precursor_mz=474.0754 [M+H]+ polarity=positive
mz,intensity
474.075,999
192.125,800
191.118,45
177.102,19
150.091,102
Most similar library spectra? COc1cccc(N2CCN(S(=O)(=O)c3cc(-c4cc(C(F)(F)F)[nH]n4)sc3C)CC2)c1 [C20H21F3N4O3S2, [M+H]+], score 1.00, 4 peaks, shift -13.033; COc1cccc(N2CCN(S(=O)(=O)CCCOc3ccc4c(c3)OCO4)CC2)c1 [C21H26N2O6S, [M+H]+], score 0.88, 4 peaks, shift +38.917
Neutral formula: C19H18F3N3O4S2
What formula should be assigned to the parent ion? C19H19F3N3O4S2+
Predicted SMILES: COc1cccc(N2CCN(S(=O)(=O)c3cc(-c4cc(C(F)(F)F)on4)cs3)CC2)c1
Name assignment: 1-(3-METHOXYPHENYL)-4-({4-[5-(TRIFLUOROMETHYL)-1,2-OXAZOL-3-YL]THIOPHEN-2-YL}SULFONYL)PIPERAZINE
MS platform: Orbitrap ID-X
Energy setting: NCE 20%
